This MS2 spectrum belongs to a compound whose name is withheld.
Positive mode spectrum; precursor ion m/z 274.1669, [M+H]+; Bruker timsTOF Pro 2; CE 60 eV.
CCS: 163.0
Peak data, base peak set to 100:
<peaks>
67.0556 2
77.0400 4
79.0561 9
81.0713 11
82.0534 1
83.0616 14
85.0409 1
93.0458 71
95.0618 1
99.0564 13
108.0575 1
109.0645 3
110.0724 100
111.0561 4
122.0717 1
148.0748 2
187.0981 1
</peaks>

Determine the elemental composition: C14H19N5O
Functional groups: aniline nitrogen, pyrimidine
What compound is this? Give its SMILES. Cc1cnc(NC2CCC(Cc3nnc(C)o3)C2)nc1
